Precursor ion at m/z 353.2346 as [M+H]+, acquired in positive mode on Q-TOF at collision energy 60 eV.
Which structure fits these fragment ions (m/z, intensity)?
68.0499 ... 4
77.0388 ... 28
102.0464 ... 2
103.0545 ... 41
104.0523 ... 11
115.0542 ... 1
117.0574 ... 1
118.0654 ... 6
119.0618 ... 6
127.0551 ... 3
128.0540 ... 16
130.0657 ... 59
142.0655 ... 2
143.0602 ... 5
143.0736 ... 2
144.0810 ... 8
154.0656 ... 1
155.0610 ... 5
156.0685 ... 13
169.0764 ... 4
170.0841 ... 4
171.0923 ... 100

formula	C21H28N4O
smiles	Cc1nn(-c2ccccc2)cc1CN1CCCC(C(=O)NCC2CC2)C1
name	N-(cyclopropylmethyl)-1-[(3-methyl-1-phenyl-1H-pyrazol-4-yl)methyl]piperidine-3-carboxamide
